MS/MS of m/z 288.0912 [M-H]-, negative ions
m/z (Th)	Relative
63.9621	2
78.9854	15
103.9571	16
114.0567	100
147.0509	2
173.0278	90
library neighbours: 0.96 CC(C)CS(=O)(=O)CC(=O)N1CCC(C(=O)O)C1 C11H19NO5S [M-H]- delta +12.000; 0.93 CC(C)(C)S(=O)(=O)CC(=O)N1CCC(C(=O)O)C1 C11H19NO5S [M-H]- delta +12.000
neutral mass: 289.0984
formula: C12H19NO5S
precursor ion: C12H18NO5S-
fragments: 173.0278 C7H9O3S-, 114.0567 C5H8NO2-, 103.9571 C2O3S-, 78.9854 CH3O2S-
smiles: O=C(O)C1CCN(C(=O)CS(=O)(=O)C2CCCC2)C1
instrument: Bruker timsTOF Pro 2
collision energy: 40 eV
ccs: 175.6
